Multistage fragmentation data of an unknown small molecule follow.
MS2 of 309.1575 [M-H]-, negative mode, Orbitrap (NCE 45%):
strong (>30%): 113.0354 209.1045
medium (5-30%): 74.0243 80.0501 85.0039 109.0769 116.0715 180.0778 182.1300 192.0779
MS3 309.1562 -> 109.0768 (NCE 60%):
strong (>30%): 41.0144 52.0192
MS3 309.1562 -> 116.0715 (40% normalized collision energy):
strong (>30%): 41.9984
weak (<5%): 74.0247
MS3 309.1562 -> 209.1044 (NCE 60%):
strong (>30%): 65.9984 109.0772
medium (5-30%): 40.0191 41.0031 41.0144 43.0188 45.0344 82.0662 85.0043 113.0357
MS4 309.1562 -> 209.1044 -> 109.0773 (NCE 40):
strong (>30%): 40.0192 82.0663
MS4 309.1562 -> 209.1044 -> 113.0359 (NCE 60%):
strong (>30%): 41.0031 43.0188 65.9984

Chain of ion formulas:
C14H21N4O4- -(C9H11N3O2)-> C5H10NO2-
C14H21N4O4- -(C5H8O2)-> C9H13N4O2-
FORMULA: C14H22N4O4
SMILES: CCCOCC(=O)N1CCCC1c1n[nH]nc1C(=O)OCC
